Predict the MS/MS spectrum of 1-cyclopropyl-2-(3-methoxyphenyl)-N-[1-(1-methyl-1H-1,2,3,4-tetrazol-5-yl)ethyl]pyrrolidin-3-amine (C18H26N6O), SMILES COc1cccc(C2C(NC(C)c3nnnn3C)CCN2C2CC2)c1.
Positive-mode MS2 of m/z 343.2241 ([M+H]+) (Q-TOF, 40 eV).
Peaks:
major (over 30%): 98.0971 [C6H12N+] 121.0655 [C8H9O+] 159.0788 176.1076 [C11H14NO+] 190.1232 [C12H16NO+] 202.1233 [C13H16NO+] 204.1138 214.1232 [C14H16NO+] 216.1385 [C14H18NO+]
CCS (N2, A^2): 182.4
